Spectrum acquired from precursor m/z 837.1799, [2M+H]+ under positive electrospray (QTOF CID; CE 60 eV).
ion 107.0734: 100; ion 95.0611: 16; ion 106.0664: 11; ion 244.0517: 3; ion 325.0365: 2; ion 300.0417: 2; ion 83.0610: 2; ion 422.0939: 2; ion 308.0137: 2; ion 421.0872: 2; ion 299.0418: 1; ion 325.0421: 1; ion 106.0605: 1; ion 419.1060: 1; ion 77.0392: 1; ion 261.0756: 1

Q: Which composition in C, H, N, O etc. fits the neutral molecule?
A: C19H19ClN4O3S
Q: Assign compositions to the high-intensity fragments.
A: 107.0734 C7H9N+; 106.0664 C7H8N+; 95.0611 C5H7N2+
Q: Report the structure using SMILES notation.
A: Cc1n[nH]cc1CNC(=O)c1cc(S(=O)(=O)N(C)c2ccccc2)ccc1Cl
